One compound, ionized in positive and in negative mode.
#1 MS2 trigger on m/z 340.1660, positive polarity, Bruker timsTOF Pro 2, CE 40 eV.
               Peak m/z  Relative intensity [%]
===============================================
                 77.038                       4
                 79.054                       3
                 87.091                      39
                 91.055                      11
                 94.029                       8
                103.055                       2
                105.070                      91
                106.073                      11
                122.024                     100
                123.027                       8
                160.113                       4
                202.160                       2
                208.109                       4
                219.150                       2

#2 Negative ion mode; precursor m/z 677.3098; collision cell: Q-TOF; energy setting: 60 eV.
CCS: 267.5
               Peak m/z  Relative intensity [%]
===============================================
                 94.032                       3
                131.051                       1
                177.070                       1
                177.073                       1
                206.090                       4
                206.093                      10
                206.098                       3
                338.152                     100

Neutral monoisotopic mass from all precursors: 339.1587 from 340.1660 as [M+H]+, 339.1585 from 677.3098 as [2M-H]-.
Identify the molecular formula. C19H21N3O3
Which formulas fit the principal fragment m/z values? from the [2M-H]- precursor, 338.152 C19H20N3O3-; 206.093 C10H12N3O2-
Resolved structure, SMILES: Cc1ccccc1CC(=O)N1CCN(C(=O)c2ccc(=O)[nH]c2)CC1
